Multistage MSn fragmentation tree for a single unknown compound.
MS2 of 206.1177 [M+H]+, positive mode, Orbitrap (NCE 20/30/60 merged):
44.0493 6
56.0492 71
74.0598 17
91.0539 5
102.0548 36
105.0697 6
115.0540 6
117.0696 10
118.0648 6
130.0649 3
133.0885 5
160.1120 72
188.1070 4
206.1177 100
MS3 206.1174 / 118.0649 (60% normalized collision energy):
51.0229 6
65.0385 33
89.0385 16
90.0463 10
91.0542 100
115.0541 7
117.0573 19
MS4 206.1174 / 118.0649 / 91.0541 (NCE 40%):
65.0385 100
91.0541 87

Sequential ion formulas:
C12H16NO2+, minus C4H8O2 gives C8H8N+, minus CHN gives C7H7+
{"formula": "C12H15NO2", "smiles": "C1Cc2ccccc2CN1C(C)C(=O)O"}
